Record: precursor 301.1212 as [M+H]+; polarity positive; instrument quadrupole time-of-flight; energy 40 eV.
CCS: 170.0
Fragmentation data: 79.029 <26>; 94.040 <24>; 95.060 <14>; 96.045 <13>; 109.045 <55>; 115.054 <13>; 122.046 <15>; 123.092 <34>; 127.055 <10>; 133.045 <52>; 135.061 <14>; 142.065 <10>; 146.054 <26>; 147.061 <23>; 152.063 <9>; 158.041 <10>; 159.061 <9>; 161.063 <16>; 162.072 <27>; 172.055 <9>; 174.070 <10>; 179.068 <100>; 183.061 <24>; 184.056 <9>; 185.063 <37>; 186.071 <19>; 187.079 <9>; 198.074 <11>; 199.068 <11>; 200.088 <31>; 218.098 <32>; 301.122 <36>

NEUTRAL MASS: 300.1135
PRECURSOR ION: C14H14FN6O+
FRAGMENTS: 179.068 C6H7N6O+, 133.045 C9H6F+, 109.045 C7H6F+
DIAGNOSTIC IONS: 109.045 = fluorobenzyl
FORMULA: C14H13FN6O
SMILES: OC1CC(c2cccc(F)c2)N(c2ccc3nnnn3n2)C1
